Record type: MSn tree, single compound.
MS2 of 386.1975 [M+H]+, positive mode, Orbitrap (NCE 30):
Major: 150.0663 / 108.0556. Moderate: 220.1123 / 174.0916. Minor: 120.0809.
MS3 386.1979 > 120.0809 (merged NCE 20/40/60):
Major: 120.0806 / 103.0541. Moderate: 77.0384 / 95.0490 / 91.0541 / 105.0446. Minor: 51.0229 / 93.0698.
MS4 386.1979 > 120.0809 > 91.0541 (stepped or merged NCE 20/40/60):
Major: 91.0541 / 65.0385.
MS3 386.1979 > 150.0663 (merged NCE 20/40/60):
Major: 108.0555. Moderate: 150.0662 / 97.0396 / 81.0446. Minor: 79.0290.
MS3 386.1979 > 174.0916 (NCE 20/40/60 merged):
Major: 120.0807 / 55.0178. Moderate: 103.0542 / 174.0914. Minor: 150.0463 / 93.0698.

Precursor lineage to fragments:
C23H24N5O+ -(C15H14N4O)-> C8H10N+ -(CH3N)-> C7H7+
C23H24N5O+ -(C16H16N2)-> C7H8N3O+
C23H24N5O+ -(C12H12N4)-> C11H12NO+
FORMULA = C23H23N5O
SMILES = O=C(CCNc1ncccn1)NCC(c1ccccc1)c1c[nH]c2ccccc12
